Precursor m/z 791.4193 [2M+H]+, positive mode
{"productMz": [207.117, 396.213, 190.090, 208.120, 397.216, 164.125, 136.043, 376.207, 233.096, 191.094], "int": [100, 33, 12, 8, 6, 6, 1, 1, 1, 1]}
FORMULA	C17H31F2N3O3S
SMILES	CCCS(=O)(=O)N1CCC(NC(=O)NC(C)C2CCC(F)(F)CC2)CC1
INSTRUMENT	Bruker timsTOF Pro 2
COLLISION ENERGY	40 eV
CCS	277.6
